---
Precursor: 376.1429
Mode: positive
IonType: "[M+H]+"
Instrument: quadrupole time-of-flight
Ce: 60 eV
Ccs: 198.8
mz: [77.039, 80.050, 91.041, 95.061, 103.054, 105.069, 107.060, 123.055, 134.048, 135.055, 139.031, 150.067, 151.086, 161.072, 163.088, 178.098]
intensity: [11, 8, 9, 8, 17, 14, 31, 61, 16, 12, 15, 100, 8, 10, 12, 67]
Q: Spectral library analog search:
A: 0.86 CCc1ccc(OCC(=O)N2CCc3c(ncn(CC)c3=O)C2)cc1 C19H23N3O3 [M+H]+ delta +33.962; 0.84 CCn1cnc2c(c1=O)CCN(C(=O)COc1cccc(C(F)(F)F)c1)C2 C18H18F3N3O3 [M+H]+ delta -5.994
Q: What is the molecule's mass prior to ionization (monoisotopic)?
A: 375.1350
Q: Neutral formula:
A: C19H22ClN3O3
Q: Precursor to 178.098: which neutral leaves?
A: C10H11ClO2
Q: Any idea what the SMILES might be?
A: CCn1cnc2c(c1=O)CCN(C(=O)COc1cc(C)c(Cl)c(C)c1)C2
Q: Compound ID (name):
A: 7-[2-(4-chloro-3,5-dimethylphenoxy)acetyl]-3-ethyl-3H,4H,5H,6H,7H,8H-pyrido[3,4-d]pyrimidin-4-one
